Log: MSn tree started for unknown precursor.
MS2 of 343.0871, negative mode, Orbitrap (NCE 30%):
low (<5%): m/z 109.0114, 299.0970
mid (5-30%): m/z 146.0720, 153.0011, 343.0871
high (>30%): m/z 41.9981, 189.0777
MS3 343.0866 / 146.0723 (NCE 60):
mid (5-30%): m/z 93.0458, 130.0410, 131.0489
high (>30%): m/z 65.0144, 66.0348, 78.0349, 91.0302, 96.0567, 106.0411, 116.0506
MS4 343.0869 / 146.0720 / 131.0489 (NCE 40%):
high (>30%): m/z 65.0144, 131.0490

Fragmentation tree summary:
C16H15N4O3S-, minus C8H7NO3S gives C8H8N3-, minus CH3 gives C7H5N3-
1. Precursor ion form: [M-H]-
2. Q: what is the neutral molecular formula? C16H16N4O3S
3. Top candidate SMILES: Cc1cc2ncc(C(=O)NC(CC(=O)O)c3cccs3)c(C)n2n1
